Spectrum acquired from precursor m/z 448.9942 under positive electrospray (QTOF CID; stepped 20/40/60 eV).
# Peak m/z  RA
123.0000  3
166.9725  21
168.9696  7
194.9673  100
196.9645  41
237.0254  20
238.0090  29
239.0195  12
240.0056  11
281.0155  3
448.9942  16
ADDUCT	[M+H]+
FORMULA	C20H14Cl2N2O2S2
SMILES	O=C(NCCNC(=O)c1sc2ccccc2c1Cl)c1sc2ccccc2c1Cl
NAME	3-chloro-N-{2-[(3-chloro-1-benzothiophen-2-yl)formamido]ethyl}-1-benzothiophene-2-carboxamide
